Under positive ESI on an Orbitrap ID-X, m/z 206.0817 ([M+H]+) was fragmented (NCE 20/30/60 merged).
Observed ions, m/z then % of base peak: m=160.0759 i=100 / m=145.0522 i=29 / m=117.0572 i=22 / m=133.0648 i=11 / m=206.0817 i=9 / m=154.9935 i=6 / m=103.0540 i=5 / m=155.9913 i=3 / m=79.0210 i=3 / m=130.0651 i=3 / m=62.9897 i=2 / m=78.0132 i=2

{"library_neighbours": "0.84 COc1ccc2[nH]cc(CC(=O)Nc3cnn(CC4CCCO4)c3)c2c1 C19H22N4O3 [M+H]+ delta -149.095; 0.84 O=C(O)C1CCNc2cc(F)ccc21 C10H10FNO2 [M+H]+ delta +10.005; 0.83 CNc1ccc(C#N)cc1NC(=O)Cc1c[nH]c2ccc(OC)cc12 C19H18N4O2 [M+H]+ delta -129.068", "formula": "C11H11NO3", "fragments": "160.0759 C10H10NO+; 145.0522 C9H7NO+; 130.0651 C9H8N+; 117.0572 C8H7N+", "class": "Organoheterocyclic compounds > Indoles and derivatives > Indolyl carboxylic acids and derivatives", "np_class": "Alkaloids / Tryptophan alkaloids / Simple indole alkaloids", "smiles": "c1[nH]c2ccc(OC)cc2c1CC(=O)O", "name": "5-Methoxyindole-3-acetic acid", "reported_from": "Solanum lycopersicum"}
